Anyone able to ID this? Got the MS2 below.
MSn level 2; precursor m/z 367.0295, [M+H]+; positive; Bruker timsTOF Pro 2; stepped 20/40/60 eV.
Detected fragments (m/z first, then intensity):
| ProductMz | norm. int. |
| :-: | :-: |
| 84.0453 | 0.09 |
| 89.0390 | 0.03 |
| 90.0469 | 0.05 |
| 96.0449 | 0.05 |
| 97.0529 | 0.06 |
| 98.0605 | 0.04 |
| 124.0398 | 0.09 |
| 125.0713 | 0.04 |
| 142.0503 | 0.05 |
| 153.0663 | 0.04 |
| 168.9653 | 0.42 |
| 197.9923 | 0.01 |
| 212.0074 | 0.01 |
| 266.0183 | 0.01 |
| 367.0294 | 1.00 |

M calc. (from [M+H]+): 367.0295 - 1.0073 = 366.0222 Da
Allowing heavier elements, C15H15BrN2O4 fits at +1.9 ppm (RDBE 9).
Consistent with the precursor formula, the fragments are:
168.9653 C7H6Br+, loss of C8H10N2O4
124.0398 C6H6NO2+, loss of C9H10BrNO2
97.0529 C5H7NO+, loss of C10H9BrNO3
90.0469 C7H6+, loss of C8H10BrN2O4
84.0453 C4H6NO+, loss of C11H10BrNO3
Fragment-to-structure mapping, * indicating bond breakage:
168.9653 *Cc1cccc(Br)c1
124.0398 *C(=O)c1oc(C)nc1C
97.0529 *c1oc(C)nc1C
90.0469 *Cc1cccc(*)c1
The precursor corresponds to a C15H15BrN2O4 species with structure Cc1nc(C)c(C(=O)N(CC(=O)O)Cc2cccc(Br)c2)o1.
